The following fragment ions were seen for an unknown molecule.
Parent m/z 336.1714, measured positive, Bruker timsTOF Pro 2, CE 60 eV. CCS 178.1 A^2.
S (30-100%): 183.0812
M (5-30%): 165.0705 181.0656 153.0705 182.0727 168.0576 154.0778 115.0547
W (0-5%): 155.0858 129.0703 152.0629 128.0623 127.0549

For [M+H]+ the neutral molecule weighs 336.1714 - 1.0073 = 335.1641.
Filtering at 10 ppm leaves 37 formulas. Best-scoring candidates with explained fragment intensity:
C11H23FN7O2P +1.9 ppm, 98%
C20H21N3O2 +2.2 ppm, 100%
C10H19F2N9O2 +3.4 ppm, 93%
C13H18FN9O +6.8 ppm, 100%
Coverage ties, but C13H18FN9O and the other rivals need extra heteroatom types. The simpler C20H21N3O2 is right (+2.2 ppm; RDBE 12).
Working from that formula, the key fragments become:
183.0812 C13H11O+, loss of C7H11N3O
181.0656 C13H9O+, loss of C7H13N3O
165.0705 C13H9+, loss of C7H13N3O2
155.0858 C12H11+, loss of C8H11N3O2
154.0778 C12H10+, loss of C8H12N3O2
153.0705 C12H9+, loss of C8H13N3O2
152.0629 C12H8+, loss of C8H14N3O2
With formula C20H21N3O2, the structure that explains the spectrum is O=C(CCCn1ccnc1)NCc1ccc(-c2ccc(O)cc2)cc1.
